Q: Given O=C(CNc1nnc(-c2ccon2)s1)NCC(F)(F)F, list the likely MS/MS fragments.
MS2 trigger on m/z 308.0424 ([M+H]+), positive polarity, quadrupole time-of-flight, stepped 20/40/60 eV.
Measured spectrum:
+++ (30-100%): 181.0187
++ (5-30%): 151.9922, 209.0134, 308.0429
+ (0-5%): 94.0167, 95.0249, 96.9862, 110.0357
Collision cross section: 164.1
